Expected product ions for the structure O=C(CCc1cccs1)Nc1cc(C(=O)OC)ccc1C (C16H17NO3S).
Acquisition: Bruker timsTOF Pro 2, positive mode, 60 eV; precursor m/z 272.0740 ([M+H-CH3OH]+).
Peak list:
• 97.0109 | 1000
• 77.0388 | 175
• 168.0809 | 172
• 167.0735 | 156
• 141.0699 | 109
• 165.0702 | 82
• 79.0544 | 65
• 115.0544 | 64
• 91.0551 | 51
• 152.0616 | 45
• 166.0709 | 42
